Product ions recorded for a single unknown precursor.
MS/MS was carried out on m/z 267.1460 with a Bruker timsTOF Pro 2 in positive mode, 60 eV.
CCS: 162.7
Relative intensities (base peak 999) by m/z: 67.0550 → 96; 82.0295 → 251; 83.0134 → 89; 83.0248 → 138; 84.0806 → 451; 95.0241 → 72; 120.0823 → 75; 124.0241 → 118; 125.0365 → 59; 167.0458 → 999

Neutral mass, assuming [M+H]+: 267.1460 - 1.0073 = 266.1387 Da.
Candidates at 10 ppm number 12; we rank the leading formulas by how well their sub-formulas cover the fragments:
C9H19FN4O4 -1.2 ppm, 97%
C12H18N4O3 +3.1 ppm, 95%
C10H15FN8 -6.2 ppm, 80%
C7H19ClN8O +6.3 ppm, 68%
C10H20F2N4S +3.9 ppm, 66%
Equal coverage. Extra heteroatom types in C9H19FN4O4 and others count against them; C12H18N4O3 stands (+3.1 ppm, RDBE 6).
Product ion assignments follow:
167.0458 C7H7N2O3+, loss of C5H12N2
125.0365 C5H5N2O2+, loss of C7H14N2O
95.0241 C4H3N2O+, loss of C8H16N2O2
84.0806 C5H10N+, loss of C7H9N3O3; tetrahydropyridinium (piperidine type)
82.0295 C4H4NO+, loss of C8H15N3O2
67.0550 C5H7+, loss of C7H12N4O3
Q: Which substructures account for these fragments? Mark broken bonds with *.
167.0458 *C(=O)c1c(OC)ncnc1OC
84.0806 *C1CCNCC1
The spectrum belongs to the C12H18N4O3 compound c1(OC)ncnc(OC)c1C(=O)NC1CCNCC1.
